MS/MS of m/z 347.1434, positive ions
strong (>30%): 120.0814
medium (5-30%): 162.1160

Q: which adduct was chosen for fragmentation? [M+H]+. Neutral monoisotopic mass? 346.1351. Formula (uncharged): C18H22N2O3S. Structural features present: methoxy, aniline nitrogen, sulfonamide, benzene ring, piperazine. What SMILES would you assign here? COc1ccc(C)cc1S(=O)(=O)N1CCN(c2ccccc2)CC1. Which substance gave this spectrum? 1-(2-methoxy-5-methylbenzenesulfonyl)-4-phenylpiperazine. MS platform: Bruker timsTOF Pro 2. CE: 40 eV. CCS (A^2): 179.5.
